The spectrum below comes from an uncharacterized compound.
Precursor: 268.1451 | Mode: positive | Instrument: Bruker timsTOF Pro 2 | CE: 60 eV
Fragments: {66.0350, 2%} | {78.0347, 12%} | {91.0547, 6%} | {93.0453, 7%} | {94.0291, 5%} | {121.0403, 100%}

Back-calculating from [M+H]+, 268.1451 - 1.0073 yields a neutral mass of 267.1378 Da.
11 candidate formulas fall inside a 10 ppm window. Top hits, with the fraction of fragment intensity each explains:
C13H18FN3O2 -1.8 ppm, 100%
C16H17N3O +2.5 ppm, 100%
C14H22NO2P -3.7 ppm, 100%
Rather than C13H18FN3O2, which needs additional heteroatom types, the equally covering C16H17N3O is selected (+2.5 ppm, RDBE 10).
What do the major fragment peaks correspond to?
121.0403 C6H5N2O+, loss of C10H13N
94.0291 C5H4NO+, loss of C11H14N2
93.0453 C5H5N2+, loss of C11H13NO
91.0547 C7H7+, loss of C9H11N3O; benzyl/tropylium
78.0347 C5H4N+, loss of C11H14N2O
The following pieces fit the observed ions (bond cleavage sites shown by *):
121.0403 *C(=O)Nc1cccnc1
94.0291 *C(=O)N1CC(C)C1*
93.0453 *Nc1cccnc1
91.0547 *C(*)c1ccccc1
Taken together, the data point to CC1CN(C(=O)Nc2cccnc2)C1c1ccccc1 (C16H17N3O).
